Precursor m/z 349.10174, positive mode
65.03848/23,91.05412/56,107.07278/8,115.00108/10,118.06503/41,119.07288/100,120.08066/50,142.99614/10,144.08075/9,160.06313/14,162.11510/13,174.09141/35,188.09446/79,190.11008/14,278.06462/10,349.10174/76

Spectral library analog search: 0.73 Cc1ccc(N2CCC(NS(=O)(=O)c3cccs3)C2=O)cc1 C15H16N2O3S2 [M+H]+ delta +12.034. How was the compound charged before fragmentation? [M+H]+. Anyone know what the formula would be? C17H17FN2O3S. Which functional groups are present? lactam; sulfonamide; benzene ring; aryl fluoride. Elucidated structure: c1cc(N2CCC(NS(=O)(=O)c3cccc(F)c3)C2=O)ccc1C. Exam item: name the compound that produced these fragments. 3-FLUORO-N-[1-(4-METHYLPHENYL)-2-OXOPYRROLIDIN-3-YL]BENZENE-1-SULFONAMIDE. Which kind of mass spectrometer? Orbitrap ID-X, MSn scans merged into one pseudo-MS2. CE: NCE 20/30/40/60 merged.
